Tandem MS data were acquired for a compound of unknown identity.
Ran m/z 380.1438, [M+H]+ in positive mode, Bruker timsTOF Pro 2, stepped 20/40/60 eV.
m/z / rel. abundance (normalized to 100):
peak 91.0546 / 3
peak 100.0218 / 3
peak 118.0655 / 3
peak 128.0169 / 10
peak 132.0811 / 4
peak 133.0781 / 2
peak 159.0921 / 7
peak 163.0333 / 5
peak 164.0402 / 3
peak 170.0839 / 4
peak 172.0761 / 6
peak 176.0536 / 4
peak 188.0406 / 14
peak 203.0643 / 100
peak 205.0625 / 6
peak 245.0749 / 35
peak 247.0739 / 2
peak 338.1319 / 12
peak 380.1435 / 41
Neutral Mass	379.1354
Precursor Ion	C21H22N3O2S+
Fragments	245.0749 C13H13N2OS+, 203.0643 C11H11N2S+, 188.0406 C10H8N2S+
Formula	C21H21N3O2S
Rdbe	13
Smiles	CC(=O)N(c1ccc(C)cc1)c1nc(CN2CCOc3ccccc32)cs1
